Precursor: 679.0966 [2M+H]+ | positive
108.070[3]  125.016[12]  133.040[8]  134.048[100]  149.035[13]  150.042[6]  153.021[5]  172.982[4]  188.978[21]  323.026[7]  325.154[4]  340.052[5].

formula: C14H14ClN3O3S
diagnostic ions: 125.016 = chlorobenzyl
smiles: Cc1ccc(S(=O)(=O)Nc2cccc(NC(N)=O)c2)cc1Cl
instrument: Bruker timsTOF Pro 2
collision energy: 60 eV
ccs: 246.0
